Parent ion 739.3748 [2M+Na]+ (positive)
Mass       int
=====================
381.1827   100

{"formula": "C17H30N2O4S", "instrument": "Bruker timsTOF Pro 2", "collision_energy": "20/40/60 eV combined", "ccs": "259.3"}
